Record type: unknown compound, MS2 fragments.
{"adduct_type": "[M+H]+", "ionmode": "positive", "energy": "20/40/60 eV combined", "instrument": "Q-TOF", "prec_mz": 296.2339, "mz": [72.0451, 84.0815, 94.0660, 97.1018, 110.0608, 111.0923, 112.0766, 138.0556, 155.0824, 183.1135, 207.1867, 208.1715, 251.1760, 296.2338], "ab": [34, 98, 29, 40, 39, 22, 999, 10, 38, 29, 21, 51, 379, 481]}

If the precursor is [M+H]+, then M = 296.2339 - 1.0073 = 295.2266 Da.
10 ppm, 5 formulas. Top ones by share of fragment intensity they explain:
C9H29N9S -0.1 ppm, 36%
C13H30FN3O3 -1.7 ppm, 24%
C16H29N3O2 +2.2 ppm, 100%
C11H30ClN7 +5.1 ppm, 25%
C9H26FN9O +7.4 ppm, 36%
C9H29N9S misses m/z 112.0766; C16H29N3O2 gets it as C6H10NO+.
Fragment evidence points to C16H29N3O2; deviation +2.2 ppm, 4 rings plus double bonds.
Assigned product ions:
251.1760 C14H23N2O2+, loss of dimethylamine or ethylamine (C2H7N)
208.1715 C13H22NO+, loss of C3H8N2O
155.0824 C7H11N2O2+, loss of C9H19N
112.0766 C6H10NO+, loss of C10H20N2O
110.0608 C6H8NO+, loss of C10H22N2O
97.1018 C7H13+, loss of C9H17N3O2
84.0815 C5H10N+, loss of C11H20N2O2; tetrahydropyridinium (piperidine type)
The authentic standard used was N4-cycloheptyl-N1,N1-dimethylpiperidine-1,4-dicarboxamide, C16H29N3O2, SMILES CN(C)C(=O)N1CCC(C(=O)NC2CCCCCC2)CC1.
